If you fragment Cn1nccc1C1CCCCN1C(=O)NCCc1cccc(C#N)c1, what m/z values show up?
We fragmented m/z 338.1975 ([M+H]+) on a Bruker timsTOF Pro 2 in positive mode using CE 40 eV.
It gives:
>30%:
83.061 [C4H7N2+], 84.082 [C5H10N+]
5-30%:
95.061 [C5H7N2+], 130.066 [C9H8N+], 149.108 [C9H13N2+], 192.114 [C10H14N3O+]
<5%:
121.077 [C7H9N2+], 147.092 [C9H11N2+], 166.135 [C9H16N3+]
